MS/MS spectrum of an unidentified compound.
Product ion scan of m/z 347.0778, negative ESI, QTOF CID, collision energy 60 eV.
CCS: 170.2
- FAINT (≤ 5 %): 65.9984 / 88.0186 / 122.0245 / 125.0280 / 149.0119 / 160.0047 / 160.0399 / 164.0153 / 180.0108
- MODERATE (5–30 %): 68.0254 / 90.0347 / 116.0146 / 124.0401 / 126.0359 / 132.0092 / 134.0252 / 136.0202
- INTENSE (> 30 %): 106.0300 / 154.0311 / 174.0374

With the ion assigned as [M-H]-, the free molecule has mass 347.0778 + 1.0073 = 348.0851.
10 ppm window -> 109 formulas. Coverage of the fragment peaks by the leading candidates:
C12H13N8O3P +0.7 ppm, 100%
C13H12F4N4O3 +1.5 ppm, 100%
C11H9FN10O3 +2.2 ppm, 100%
C18H12N4O4 -2.2 ppm, 100%
Coverage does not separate C13H12F4N4O3 from C18H12N4O4; the formula is C13H12F4N4O3 (+1.5 ppm, RDBE 8).
Annotated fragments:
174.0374 C7H6F2NO2-, loss of C6H5F2N3O
164.0153 C8H3FNO2-, loss of C5H8F3N3O
154.0311 C7H5FNO2-, loss of C6H6F3N3O
136.0202 C7H3FNO-, loss of C6H8F3N3O2
68.0254 C2H2N3-, loss of C11H9F4NO3
The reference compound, CC(C(=O)Nc1ccc(OC(F)F)cc1OC(F)F)n1cncn1, has the formula C13H12F4N4O3.
